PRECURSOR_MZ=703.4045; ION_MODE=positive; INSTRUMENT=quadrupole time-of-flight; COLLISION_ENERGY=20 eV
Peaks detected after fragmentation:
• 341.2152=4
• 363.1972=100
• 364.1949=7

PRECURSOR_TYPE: [2M+Na]+
Chemical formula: C17H26F2N4O
Rings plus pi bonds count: 6
